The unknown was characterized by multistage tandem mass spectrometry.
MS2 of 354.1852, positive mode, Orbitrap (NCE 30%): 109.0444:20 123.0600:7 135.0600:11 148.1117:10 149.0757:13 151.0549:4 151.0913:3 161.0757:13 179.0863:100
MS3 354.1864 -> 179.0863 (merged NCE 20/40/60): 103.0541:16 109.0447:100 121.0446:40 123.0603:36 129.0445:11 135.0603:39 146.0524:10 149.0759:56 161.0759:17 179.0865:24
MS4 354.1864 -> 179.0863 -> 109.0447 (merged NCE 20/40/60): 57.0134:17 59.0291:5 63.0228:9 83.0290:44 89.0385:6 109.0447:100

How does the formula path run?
C22H25FNO2+ -(C11H13NO)-> C11H12FO+ -(C4H6O)-> C7H6F+
1. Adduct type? [M+H-H2O]+
2. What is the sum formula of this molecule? C22H26FNO3
3. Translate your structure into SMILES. Cc1cc(C)cc(C(O)CNC(=O)C2(c3ccc(F)cc3)CCOCC2)c1
4. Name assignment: N-[2-(3,5-dimethylphenyl)-2-hydroxyethyl]-4-(4-fluorophenyl)oxane-4-carboxamide
